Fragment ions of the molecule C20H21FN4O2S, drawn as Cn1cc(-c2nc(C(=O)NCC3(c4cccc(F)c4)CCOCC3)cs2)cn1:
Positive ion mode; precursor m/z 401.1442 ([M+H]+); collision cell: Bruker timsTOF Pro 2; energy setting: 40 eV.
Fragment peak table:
strong (>30%): 192.0232
medium (5-30%): 109.0450 147.0608 120.0560 164.0284 194.0204
weak (<5%): 191.0392 149.0763
